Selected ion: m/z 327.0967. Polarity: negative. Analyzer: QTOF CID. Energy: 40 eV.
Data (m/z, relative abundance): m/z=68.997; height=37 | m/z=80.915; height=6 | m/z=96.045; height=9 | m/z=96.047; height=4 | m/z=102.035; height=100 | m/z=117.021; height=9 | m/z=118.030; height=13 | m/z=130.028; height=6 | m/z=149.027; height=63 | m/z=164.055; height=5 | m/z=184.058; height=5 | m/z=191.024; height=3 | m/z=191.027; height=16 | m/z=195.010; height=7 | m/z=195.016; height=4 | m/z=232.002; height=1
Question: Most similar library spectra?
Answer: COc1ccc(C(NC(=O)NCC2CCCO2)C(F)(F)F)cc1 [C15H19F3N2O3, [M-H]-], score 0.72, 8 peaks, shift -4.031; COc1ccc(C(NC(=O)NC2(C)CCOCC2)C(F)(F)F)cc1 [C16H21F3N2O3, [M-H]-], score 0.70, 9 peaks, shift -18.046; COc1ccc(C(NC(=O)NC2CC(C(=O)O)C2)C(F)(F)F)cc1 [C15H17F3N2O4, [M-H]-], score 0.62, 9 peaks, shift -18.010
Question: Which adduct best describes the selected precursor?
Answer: [M-H]-
Question: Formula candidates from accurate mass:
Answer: C15H15F3N2O3 (+1.5 ppm), C12H19ClF6O (+3.4 ppm), C8H12F4N8O2 (+6.2 ppm), C18H20N2S2 (-8.6 ppm); 69 CHNOPSFCl formulas within 10 ppm
Question: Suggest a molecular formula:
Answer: C15H15F3N2O3
Question: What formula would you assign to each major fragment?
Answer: 184.058 C9H8F2NO-; 96.045 C5H6NO-; 68.997 CF3-
Question: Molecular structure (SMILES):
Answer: c1ccoc1CNC(=O)NC(c1ccc(OC)cc1)C(F)(F)F
